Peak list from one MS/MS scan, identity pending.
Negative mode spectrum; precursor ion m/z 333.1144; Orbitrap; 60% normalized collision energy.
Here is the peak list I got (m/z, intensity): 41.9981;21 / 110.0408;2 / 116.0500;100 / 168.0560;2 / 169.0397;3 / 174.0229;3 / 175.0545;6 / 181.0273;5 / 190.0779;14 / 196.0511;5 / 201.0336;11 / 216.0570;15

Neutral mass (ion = [M-H]-): 333.1144 + 1.0073 = 334.1217 Da.
Accurate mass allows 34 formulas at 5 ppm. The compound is C19H15FN4O (-3.9 ppm, 14 rings plus double bonds).
Working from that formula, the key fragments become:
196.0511 C11H6N3O-, loss of C8H8FN
190.0779 C10H9FN3-, loss of C9H5NO
181.0273 C10H3N3O-, loss of C9H11FN
116.0500 C8H6N-, loss of C11H8FN3O
41.9981 CNO-, loss of C18H14FN3; cyanate
Rough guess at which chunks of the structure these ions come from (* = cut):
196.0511 *C(=O)Nc1ccc(-n2ccnc2C)c(*)c1
190.0779 *Nc1ccc(-n2ccnc2C)c(F)c1
116.0500 *c1cccc(C#N)c1C
So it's Cc1c(C#N)cccc1C(=O)Nc1ccc(-n2ccnc2C)c(F)c1, which fits C19H15FN4O.
